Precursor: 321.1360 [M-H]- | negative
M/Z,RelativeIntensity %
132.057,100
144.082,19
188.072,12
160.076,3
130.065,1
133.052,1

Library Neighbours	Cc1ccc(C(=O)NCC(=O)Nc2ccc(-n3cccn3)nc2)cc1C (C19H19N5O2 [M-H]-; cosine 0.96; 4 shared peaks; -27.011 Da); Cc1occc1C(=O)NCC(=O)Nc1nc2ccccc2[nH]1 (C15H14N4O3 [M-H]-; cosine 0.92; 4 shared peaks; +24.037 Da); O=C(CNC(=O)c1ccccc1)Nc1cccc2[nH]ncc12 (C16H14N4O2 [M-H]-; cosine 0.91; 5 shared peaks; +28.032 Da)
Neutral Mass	322.1430
Formula	C18H18N4O2
Fragments	188.072 C11H10NO2-; 144.082 C10H10N-; 132.057 C7H6N3-
Rdbe	12
Smiles	Cc1ccc(C(=O)NCC(=O)Nc2nc3ccccc3[nH]2)cc1C
Instrument	Bruker timsTOF Pro 2
Collision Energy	40 eV
Ccs	185.7
